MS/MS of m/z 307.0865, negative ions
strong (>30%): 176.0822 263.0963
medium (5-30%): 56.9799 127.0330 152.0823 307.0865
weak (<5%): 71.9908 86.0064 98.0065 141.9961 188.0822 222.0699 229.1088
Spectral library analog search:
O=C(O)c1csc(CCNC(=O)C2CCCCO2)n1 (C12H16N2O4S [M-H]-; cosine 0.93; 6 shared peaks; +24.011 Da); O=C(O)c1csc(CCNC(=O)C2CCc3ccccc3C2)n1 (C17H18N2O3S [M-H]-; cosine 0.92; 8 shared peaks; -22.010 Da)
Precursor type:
[M-H]-
Neutral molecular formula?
C13H16N4O3S
For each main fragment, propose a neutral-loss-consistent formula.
263.0963 C12H15N4OS-, 152.0823 C7H10N3O-, 127.0330 C5H7N2S-, 86.0064 C3H4NS-
Functional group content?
carboxylic acid, amide, pyrazole, thiazole
Report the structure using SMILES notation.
Cc1nn(C)c(C)c1C(=O)NCCc1nc(C(=O)O)cs1
Instrument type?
Orbitrap ID-X
Collision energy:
20% (normalized)
